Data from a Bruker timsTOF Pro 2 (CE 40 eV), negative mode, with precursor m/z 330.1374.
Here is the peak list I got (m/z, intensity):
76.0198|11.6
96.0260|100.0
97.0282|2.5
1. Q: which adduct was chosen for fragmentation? [M-H]-
2. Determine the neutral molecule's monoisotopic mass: 331.1445
3. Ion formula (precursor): C16H17FN5O2-
4. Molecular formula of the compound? C16H18FN5O2
5. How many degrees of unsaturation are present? 10
6. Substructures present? amide, lactam, pyridine, pyrazole, aryl fluoride
7. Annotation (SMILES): N(C(=O)c1ccncc1F)C1CCC(=O)N(C)C1c1ccnn1C
